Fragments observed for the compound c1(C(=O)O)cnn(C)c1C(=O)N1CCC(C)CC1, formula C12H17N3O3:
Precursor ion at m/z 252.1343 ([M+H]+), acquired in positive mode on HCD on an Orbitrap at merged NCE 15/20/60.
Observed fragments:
strong (>30%): 109.040 137.035 234.124
medium (5-30%): 53.038 155.045 252.135
weak (<5%): 82.029
